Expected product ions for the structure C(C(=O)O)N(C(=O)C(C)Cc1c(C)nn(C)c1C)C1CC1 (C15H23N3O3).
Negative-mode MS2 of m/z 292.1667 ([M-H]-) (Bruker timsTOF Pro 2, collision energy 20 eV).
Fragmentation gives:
114.057 53 C5H8NO2-
126.093 10 C7H12NO-
162.080 3 C9H10N2O-
177.103 100 C10H13N2O-
193.135 2 C11H17N2O-
208.146 7 C11H18N3O-
248.176 10 C14H22N3O-
292.166 92 C15H22N3O3-
Ion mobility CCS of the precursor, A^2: 180.4
